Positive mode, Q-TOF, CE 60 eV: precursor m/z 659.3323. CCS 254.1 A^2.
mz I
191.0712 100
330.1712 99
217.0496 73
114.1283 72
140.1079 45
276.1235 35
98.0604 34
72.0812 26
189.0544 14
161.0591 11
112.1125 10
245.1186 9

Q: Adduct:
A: [2M+H]+
Q: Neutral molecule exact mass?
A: 329.1627
Q: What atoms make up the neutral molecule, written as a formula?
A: C19H23NO4
Q: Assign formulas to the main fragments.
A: 330.1712 C19H24NO4+, 217.0496 C12H9O4+, 191.0712 C11H11O3+
Q: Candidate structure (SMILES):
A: c1cc2c(CC(=O)N(CCC)CC3CC3)cc(=O)oc2cc1OC
